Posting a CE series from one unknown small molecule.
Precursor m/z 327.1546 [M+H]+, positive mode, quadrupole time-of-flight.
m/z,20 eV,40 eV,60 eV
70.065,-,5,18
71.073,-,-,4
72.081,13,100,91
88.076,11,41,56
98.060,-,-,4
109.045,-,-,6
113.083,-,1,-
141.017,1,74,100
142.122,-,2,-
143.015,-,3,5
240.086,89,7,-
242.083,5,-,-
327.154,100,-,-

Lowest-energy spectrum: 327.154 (C16H24FN2O2S+) on top. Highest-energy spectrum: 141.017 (C7H6FS+) on top.
{"fragments": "240.086 C12H15FNOS+; 141.017 C7H6FS+; 88.076 C4H10NO+; 72.081 C4H10N+; 70.065 C4H8N+", "formula": "C16H23FN2O2S", "smiles": "CC(C)(CNC(=O)CSc1ccc(F)cc1)N1CCOCC1", "name": "2-[(4-fluorophenyl)sulfanyl]-N-[2-methyl-2-(morpholin-4-yl)propyl]acetamide"}
